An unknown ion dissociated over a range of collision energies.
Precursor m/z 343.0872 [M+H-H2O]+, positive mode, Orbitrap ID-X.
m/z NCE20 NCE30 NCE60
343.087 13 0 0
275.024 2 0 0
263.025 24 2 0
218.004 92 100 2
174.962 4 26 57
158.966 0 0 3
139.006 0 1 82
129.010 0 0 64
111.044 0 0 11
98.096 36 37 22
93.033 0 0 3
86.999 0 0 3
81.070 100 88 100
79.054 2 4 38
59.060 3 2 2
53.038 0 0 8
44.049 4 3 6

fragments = 263.025 C9H12ClN2O3S+; 218.004 C8H9ClNO2S+; 174.962 C6H4ClO2S+; 111.044 C6H7O2+; 98.096 C6H12N+; 81.070 C6H9+; 79.054 C6H7+
formula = C15H21ClN2O4S
smiles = CC(NS(=O)(=O)c1ccc(Cl)cc1)C(=O)NCC1(O)CCCC1
